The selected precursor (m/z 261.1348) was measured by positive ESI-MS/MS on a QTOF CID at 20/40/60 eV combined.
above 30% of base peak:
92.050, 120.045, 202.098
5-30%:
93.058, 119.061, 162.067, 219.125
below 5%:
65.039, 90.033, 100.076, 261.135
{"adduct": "[M+H]+", "formula": "C13H16N4O2", "smiles": "CC(=O)NC(C)(C)c1noc(-c2ccc(C)nc2)n1"}
